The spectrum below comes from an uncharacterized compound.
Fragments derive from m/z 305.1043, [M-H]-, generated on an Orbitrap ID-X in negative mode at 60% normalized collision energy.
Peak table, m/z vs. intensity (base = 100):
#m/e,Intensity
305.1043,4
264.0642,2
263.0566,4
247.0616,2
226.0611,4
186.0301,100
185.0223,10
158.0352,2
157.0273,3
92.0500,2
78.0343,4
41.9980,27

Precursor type [M-H]-; M(neutral) = 305.1043 + 1.0073 = 306.1116 Da.
There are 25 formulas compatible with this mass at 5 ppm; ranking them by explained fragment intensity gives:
C17H14N4O2 -0.3 ppm, 100%
C8H16FN8O2P -0.7 ppm, 99%
C9H16ClFN8O -1.3 ppm, 99%
Note: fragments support C17H14N4O2 best. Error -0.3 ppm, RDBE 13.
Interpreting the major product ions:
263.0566 C14H7N4O2-, loss of C3H6
226.0611 C12H8N3O2-, loss of C5H5N
186.0301 C9H4N3O2-, loss of C8H9N
185.0223 C9H3N3O2-, loss of C8H10N
41.9980 CNO-, loss of C16H13N3O; cyanate
Matched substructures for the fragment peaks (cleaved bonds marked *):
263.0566 *n1cnc2ccc(NC(=O)c3cccnc3)cc2c1=O
226.0611 *C(=O)Nc1ccc2ncn(C3CC3)c(=O)c2c1
186.0301 *C(=O)Nc1ccc2ncn(*)c(=O)c2c1
185.0223 *C(=O)Nc1ccc2ncn(*)c(=O)c2c1
Verdict: O=C(Nc1ccc2ncn(C3CC3)c(=O)c2c1)c1cccnc1 (formula C17H14N4O2).
